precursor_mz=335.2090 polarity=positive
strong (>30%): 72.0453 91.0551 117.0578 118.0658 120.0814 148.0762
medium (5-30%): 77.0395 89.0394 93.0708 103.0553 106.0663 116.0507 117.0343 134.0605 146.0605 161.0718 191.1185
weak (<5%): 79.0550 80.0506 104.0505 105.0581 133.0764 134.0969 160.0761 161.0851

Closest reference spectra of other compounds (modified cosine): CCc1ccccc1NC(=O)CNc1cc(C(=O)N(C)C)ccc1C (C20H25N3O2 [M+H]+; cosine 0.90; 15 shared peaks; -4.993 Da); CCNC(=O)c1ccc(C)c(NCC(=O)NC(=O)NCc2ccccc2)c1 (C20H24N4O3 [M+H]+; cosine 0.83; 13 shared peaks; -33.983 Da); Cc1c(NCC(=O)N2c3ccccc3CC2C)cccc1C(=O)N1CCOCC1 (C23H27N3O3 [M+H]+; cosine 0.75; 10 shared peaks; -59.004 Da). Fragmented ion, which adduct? [M+H]+. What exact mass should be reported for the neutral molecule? 334.2005. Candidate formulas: C17H26N4O3 (+3.7 ppm), C17H34O2S2 (+5.1 ppm), C11H27N8O2P (+6.8 ppm), C10H23FN10O2 (+8.3 ppm); 20 CHNOPSFCl formulas within 10 ppm. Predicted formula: C17H26N4O3. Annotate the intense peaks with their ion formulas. 191.1185 C11H15N2O+; 148.0762 C9H10NO+; 146.0605 C9H8NO+; 120.0814 C8H10N+; 118.0658 C8H8N+; 117.0578 C8H7N+; 91.0551 C7H7+; 72.0453 C3H6NO+. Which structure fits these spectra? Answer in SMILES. C(=O)(NC(=O)CNc1cc(C(=O)N(C)C)ccc1C)NC(C)(C)C. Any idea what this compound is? 3-({2-[(tert-butylcarbamoyl)amino]-2-oxoethyl}amino)-N,N,4-trimethylbenzamide. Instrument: Bruker timsTOF Pro 2. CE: 60 eV. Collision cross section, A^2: 179.9.
